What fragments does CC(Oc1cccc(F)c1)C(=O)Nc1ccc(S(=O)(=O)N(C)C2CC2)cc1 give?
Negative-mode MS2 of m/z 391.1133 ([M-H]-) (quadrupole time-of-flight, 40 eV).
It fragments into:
w [0-5%]	108.0210 / 155.0041 [C6H5NO2S-] / 209.0156
m [5-30%]	145.0530 [C9H7NO-] / 155.9886 / 161.0483 [C9H7NO2-] / 185.0646 / 201.0598 / 226.0541 [C10H12NO3S-] / 249.0264 / 257.0856 / 279.0809 [C13H15N2O3S-] / 319.0921 [C16H16FN2O2S-]
s [30-100%]	111.0248 [C6H4FO-]
Collision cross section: 196.4
